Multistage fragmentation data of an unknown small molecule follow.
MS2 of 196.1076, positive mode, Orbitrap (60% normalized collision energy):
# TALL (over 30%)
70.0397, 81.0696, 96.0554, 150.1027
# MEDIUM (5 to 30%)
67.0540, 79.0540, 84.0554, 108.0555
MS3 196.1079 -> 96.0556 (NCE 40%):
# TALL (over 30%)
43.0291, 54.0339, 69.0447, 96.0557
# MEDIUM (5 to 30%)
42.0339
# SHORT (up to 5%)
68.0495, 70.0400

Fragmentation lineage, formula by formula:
C9H14N3O2+ -(C5H8O2)-> C4H6N3+
Q: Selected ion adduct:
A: [M+H]+
Q: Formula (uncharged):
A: C9H13N3O2
Q: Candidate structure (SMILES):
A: O=C(O)C1CCC(c2ncn[nH]2)CC1
